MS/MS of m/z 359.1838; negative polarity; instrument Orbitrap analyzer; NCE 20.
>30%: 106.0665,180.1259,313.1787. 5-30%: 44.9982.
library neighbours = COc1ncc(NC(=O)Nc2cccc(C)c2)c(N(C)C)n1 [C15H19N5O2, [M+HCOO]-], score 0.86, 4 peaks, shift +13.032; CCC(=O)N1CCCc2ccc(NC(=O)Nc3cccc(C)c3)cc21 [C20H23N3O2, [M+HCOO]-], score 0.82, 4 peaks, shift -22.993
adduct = [M+HCOO]-
neutral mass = 314.1855
formula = C16H22N6O
precursor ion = C17H23N6O3-
neutral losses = CH2O2 (formic acid from the adduct) to 313.1787
rdbe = 9
groups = urea, benzene ring, pyrimidine
smiles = Cc1ccccc1NC(=O)Nc1cnc(N(C)C)nc1N(C)C
